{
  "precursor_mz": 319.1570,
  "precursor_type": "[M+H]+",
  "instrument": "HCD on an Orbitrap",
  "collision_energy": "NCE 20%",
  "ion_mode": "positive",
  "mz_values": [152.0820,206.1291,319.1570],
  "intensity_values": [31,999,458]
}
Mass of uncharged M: 318.1492. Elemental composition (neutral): C16H19FN4O2. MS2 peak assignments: 206.1291 C11H16N3O+, 152.0820 C7H10N3O+. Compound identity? (4-{4-[(3-fluoropyridin-2-yl)oxy]piperidin-1-yl}-6-methylpyrimidin-2-yl)methanol. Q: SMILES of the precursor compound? Cc1cc(N2CCC(Oc3ncccc3F)CC2)nc(CO)n1.
